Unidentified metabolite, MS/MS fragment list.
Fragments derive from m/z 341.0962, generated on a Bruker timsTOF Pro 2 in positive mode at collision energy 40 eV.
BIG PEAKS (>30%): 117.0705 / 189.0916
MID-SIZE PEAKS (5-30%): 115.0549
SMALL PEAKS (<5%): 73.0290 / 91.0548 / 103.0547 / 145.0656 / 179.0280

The [M+H]+ assignment implies a neutral mass of 341.0962 - 1.0073 = 340.0889 Da.
The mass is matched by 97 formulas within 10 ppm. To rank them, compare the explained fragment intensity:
C18H16N2O3S +2.2 ppm, 100%
C15H14F6O2 -2.6 ppm, 100%
C10H12N8O6 +2.8 ppm, 100%
C23H13FO2 -3.0 ppm, 100%
Fragments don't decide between C18H16N2O3S and C15H14F6O2 here. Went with C18H16N2O3S (+2.2 ppm, RDBE 12).
Explained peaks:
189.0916 C12H13O2+, loss of C6H4N2OS
145.0656 C10H9O+, loss of C8H8N2O2S
117.0705 C9H9+, loss of C9H8N2O3S
115.0549 C9H7+, loss of C9H10N2O3S
91.0548 C7H7+, loss of C11H10N2O3S
Which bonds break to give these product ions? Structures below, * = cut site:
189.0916 *CCOC(=O)C1(c2ccccc2)CC1
145.0656 *C(=O)C1(c2ccccc2)CC1
117.0705 *C1(c2ccccc2)CC1
115.0549 *C1(c2ccccc2)CC1
Identified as O=C(OCCn1cnc2ccsc2c1=O)C1(c2ccccc2)CC1 (molecular formula C18H16N2O3S).
